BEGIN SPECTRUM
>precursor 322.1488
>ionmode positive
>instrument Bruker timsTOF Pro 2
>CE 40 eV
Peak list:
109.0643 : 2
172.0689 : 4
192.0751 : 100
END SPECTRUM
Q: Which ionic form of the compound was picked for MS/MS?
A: [M+H]+
Q: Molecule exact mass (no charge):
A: 321.1413
Q: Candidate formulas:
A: C12H18F3N5O2 (+0.8 ppm), C16H26Cl2FN (-3.5 ppm), C10H23F3N3O3P (-4.3 ppm), C12H24ClN5OS (+7.8 ppm), C14H25ClFN3S (-8.3 ppm); 30 CHNOPSFCl formulas within 10 ppm
Q: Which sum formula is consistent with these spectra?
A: C12H18F3N5O2
Q: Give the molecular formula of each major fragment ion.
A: 192.0751 C7H9F3N3+
Q: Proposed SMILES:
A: CC(C)NC(=O)NC(=O)C(C)Nc1ccn(CC(F)(F)F)n1
